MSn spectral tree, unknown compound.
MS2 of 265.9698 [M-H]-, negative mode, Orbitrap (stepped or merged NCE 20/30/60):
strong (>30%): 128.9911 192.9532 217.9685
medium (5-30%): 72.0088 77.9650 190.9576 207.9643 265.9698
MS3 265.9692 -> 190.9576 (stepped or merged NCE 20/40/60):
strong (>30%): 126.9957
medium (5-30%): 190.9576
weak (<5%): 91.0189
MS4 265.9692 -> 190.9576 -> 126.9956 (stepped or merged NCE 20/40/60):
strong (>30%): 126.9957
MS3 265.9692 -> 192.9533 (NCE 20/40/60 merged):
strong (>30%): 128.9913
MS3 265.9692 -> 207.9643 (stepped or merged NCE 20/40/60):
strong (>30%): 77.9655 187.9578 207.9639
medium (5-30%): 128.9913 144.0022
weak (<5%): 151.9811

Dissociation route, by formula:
C8H6ClFNO4S- -(C2H3NO2)-> C6H3ClFO2S-
C8H6ClFNO4S- -(C2H2O2)-> C6H4ClFNO2S-
Molecular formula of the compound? C8H7ClFNO4S. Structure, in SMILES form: O=C(O)CNS(=O)(=O)c1cc(Cl)ccc1F.
